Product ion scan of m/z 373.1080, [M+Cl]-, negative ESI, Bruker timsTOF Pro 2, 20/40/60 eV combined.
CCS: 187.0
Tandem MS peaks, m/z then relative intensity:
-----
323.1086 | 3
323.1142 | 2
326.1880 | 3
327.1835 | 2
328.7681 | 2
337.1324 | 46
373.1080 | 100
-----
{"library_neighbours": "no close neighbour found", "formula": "C17H23ClN2O3", "rdbe": "7", "name": "4-chloro-N-[(1R,2S)-2-(3-hydroxypyrrolidin-1-yl)cyclopentyl]-3-methoxybenzamide", "smiles": "c1cc(C(=O)NC2CCCC2N2CCC(O)C2)cc(OC)c1Cl"}
